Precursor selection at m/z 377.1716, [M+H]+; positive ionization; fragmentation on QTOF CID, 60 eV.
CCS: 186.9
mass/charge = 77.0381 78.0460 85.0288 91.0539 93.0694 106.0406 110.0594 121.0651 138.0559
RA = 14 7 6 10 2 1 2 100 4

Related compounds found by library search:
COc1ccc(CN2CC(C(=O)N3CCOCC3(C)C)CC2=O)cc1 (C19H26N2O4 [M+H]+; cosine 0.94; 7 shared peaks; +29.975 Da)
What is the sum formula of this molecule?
C19H24N2O6
Best-matching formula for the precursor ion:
C19H25N2O6+
Functional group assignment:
carboxylic acid, amide, lactam, methoxy, benzene ring, morpholine
Structure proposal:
COc1ccc(CN2CC(C(=O)N3CCOC(CC(=O)O)C3)CC2=O)cc1
